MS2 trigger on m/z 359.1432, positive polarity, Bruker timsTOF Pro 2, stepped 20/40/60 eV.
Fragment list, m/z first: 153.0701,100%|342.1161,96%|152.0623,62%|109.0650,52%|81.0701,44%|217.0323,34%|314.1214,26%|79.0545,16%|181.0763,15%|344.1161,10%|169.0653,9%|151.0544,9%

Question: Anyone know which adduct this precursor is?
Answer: [M+H]+
Question: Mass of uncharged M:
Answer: 358.1351
Question: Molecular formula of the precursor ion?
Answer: C19H23N2O3S+
Question: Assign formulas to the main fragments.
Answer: 342.1161 C19H20NO3S+, 314.1214 C18H20NO2S+, 217.0323 C12H9O2S+, 153.0701 C12H9+, 152.0623 C12H8+, 109.0650 C7H9O+, 81.0701 C6H9+, 79.0545 C6H7+
Question: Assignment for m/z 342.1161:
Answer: C19H20NO3S+
Question: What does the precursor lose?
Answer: H3N (ammonia) to 342.1161, CH3NO (formamide (or NH3 + CO)) to 314.1214
Question: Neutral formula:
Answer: C19H22N2O3S
Question: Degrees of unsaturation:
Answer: 10
Question: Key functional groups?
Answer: amide; sulfonamide; benzene ring
Question: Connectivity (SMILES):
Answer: NC(=O)C1CCCCC1NS(=O)(=O)c1ccc(-c2ccccc2)cc1
